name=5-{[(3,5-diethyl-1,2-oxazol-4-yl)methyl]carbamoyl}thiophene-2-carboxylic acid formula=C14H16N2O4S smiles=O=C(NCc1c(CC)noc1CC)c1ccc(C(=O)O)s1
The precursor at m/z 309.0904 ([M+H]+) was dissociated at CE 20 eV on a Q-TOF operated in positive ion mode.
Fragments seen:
[
82.0650/6
100.0761/5
110.0604/57
110.0965/6
126.0920/46
138.0921/45
154.9800/14
172.0061/3
236.0359/2
253.0657/2
291.0799/5
309.0911/100
]
